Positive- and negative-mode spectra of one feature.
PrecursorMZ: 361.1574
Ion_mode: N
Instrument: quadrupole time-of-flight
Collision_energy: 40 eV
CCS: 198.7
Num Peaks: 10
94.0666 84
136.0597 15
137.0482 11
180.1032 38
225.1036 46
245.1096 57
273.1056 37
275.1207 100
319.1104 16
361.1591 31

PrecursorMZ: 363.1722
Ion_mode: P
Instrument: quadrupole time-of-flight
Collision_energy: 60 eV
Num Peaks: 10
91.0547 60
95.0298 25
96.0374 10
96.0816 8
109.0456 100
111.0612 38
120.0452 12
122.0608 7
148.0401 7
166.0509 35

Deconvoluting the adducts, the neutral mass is 362.1647 from 361.1574 as [M-H]-, 362.1649 from 363.1722 as [M+H]+.
1. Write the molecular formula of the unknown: C19H23FN2O4
2. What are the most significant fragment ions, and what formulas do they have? from the [M+H]+ precursor, 111.0612 C7H8F+, 109.0456 C7H6F+, 96.0374 C6H5F+, 95.0298 C6H4F+, 91.0547 C7H7+
3. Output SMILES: c1(C)c(C(=O)NCc2ccc(CO)c(F)c2)[nH]c(C)c1C(=O)OC(C)C
